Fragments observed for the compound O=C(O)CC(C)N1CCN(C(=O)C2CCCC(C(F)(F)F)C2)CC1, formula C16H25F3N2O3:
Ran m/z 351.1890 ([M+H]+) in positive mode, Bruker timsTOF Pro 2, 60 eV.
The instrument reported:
70.066(2) "C4H8N+";77.021(4) "C3H3F2+";83.030(3);83.061(2) "C4H7N2+";84.069(5) "C4H8N2+";84.082(8) "C5H10N+";85.046(7) "C5H6F+";87.093(6) "C4H11N2+";91.055(28);95.031(6);103.036(12) "C5H5F2+";109.046(64);111.061(100);113.108(75) "C6H13N2+";123.042(6) "C5H6F3+";131.067(82) "C7H9F2+";151.073(4) "C7H10F3+";177.054(2);222.111(2) "C12H16NO3+";248.126(11) "C12H17F3NO+"
